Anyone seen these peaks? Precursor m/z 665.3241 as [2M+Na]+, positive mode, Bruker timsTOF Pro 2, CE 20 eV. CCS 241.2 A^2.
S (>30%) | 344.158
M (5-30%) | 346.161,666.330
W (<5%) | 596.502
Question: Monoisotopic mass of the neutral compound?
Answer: 321.1689
Question: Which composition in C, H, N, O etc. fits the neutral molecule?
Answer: C16H23N3O4
Question: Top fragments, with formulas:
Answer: 344.158 C16H23N3NaO4+
